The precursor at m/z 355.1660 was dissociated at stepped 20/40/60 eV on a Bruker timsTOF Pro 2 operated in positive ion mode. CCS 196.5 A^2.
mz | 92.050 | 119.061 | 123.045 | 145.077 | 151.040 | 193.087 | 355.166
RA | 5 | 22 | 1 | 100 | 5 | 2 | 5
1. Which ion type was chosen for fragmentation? [M+H]+
2. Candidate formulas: C20H22N2O4 (+2.2 ppm), C11H27N6O3PS (-4.4 ppm), C14H27ClN2O6 (+8.4 ppm); 63 CHNOPSFCl formulas within 10 ppm
3. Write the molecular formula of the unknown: C20H22N2O4
4. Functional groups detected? ester; methoxy; benzene ring; pyridine; imidazole
5. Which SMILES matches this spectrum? COc1cc(C(=O)OCc2cn3cc(C)ccc3n2)ccc1OC(C)C
